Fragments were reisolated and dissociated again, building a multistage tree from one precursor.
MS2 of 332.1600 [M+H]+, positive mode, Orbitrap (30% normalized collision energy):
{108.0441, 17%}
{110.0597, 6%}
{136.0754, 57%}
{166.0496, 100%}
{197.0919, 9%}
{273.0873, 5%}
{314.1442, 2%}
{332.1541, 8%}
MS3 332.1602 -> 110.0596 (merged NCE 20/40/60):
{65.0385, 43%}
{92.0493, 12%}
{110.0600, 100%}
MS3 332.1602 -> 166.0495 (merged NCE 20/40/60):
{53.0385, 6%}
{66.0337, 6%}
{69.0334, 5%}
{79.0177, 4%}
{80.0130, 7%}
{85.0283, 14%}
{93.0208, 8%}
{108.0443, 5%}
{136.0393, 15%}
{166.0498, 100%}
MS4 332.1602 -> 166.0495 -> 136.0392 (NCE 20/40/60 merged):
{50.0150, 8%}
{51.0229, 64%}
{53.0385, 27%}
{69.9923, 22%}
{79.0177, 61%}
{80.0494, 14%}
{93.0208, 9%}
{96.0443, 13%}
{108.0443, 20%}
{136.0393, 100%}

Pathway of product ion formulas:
C17H22N3O4+ -(C11H14N2O3)-> C6H8NO+
C17H22N3O4+ -(C9H14N2O)-> C8H8NO3+ -(CH2O)-> C7H6NO2+
Formula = C17H21N3O4
Smiles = CCOc1ncccc1CN(C)C(=O)c1ccc(OC)nc1OC
